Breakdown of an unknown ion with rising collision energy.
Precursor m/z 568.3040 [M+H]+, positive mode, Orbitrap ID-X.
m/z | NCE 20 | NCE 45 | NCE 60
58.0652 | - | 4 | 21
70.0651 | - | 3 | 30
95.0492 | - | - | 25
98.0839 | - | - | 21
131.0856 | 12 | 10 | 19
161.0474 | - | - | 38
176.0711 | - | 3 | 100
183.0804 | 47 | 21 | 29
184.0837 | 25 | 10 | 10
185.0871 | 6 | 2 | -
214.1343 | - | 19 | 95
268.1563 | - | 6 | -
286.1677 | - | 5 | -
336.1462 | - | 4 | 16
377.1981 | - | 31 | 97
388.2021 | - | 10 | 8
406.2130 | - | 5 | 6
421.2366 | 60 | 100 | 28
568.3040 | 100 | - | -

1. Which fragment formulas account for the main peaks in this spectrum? 421.2366 C23H29N6O2+; 336.1462 C18H18N5O2+; 161.0474 C9H7NO2+; 131.0856 C10H11+; 98.0839 C5H10N2+; 95.0492 C6H7O+; 70.0651 C4H8N+; 58.0652 C3H8N+
2. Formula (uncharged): C32H37N7O3
3. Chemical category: Piperazines
4. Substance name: HG-9-91-01
5. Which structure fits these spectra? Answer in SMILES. COc1ccc(N(C(=O)Nc2c(C)cccc2C)c2cc(Nc3ccc(N4CCN(C)CC4)cc3)ncn2)c(OC)c1
